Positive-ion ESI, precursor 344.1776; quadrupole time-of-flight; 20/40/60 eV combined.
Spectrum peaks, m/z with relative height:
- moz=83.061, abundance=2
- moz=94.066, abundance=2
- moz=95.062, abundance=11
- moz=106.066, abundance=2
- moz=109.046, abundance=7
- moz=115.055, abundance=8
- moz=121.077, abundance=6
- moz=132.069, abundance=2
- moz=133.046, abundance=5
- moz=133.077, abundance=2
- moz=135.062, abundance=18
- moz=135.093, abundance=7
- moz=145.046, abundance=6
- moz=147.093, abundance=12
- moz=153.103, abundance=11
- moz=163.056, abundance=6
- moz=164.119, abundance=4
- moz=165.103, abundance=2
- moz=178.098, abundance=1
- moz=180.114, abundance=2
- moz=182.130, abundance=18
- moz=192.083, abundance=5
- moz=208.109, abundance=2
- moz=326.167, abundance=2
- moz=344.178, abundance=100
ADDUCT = [M+H]+
FORMULA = C19H22FN3O2
GROUPS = amide, alcohol, benzene ring, pyrrolidine, pyrazole, aryl fluoride
SMILES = c1(C2CN(C(=O)CC=Cc3ccccc3F)CC2CO)cnn(C)c1
NAME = 4-(2-fluorophenyl)-1-[(3S,4R)-3-(hydroxymethyl)-4-(1-methyl-1H-pyrazol-4-yl)pyrrolidin-1-yl]but-3-en-1-one
